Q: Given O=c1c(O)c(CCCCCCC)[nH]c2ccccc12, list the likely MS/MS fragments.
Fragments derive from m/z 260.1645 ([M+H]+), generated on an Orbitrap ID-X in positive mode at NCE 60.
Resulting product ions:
major, 30-100%	175.0627
moderate, 5-30%	146.0598 147.0676 188.0704 260.1642
minor, 0-5%	130.0650 133.0520 176.0706 189.0783
